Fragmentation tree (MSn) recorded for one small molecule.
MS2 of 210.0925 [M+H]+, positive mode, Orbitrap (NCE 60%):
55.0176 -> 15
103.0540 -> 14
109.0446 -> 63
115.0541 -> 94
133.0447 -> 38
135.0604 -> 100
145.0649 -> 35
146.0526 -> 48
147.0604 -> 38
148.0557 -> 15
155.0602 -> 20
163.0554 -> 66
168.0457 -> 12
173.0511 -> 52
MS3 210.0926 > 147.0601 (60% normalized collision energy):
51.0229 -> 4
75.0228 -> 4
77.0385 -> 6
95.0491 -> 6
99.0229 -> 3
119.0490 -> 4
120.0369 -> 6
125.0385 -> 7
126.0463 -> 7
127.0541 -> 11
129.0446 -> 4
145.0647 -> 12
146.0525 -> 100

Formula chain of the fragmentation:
C11H13FNO2+ -(CH5NO2)-> C10H8F+
Q: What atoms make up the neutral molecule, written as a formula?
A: C11H12FNO2
Q: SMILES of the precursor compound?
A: c1cc(F)cc(C2CNCC2C(=O)O)c1
